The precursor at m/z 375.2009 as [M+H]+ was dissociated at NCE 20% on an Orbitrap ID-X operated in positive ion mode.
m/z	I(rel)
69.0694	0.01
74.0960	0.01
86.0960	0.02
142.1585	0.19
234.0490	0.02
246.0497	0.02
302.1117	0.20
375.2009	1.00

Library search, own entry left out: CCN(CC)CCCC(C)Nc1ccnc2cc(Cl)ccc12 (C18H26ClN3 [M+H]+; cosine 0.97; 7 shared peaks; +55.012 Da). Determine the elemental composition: C20H27FN4S. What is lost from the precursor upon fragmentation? C4H11N (diethylamine) to 302.1117. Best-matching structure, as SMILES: CCN(CC)CCCC(C)Nc1c(C#N)c(SC)nc2ccc(F)cc12.
